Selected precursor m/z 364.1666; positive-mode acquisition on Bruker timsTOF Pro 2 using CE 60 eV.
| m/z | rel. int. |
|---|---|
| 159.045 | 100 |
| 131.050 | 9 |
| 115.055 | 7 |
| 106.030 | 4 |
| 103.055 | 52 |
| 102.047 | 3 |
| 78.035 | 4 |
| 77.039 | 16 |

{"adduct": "[M+H]+", "formula": "C21H21N3O3", "smiles": "Cc1c(C(=O)N2CCC(NC(=O)c3cccnc3)CC2)oc2ccccc12"}
